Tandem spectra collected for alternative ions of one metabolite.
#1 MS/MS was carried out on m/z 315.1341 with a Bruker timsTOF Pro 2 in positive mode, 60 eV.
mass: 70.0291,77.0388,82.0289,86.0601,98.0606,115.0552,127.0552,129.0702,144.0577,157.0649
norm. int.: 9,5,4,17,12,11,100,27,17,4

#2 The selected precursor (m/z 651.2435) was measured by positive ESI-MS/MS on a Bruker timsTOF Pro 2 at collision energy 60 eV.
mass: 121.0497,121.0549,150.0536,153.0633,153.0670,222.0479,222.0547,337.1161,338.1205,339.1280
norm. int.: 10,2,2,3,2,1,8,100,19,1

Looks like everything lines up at 314.1268 from 315.1341 as [M+H]+; 314.1271 from 651.2435 as [2M+Na]+ neutral.
formula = C17H18N2O4
fragments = from the [M+H]+ precursor, 144.0577 C10H8O+; 129.0702 C10H9+; 127.0552 C10H7+; 98.0606 C5H8NO+; 86.0601 C4H8NO+
smiles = NC(=O)C1CN(C(=O)COc2ccc3ccccc3c2)CCO1
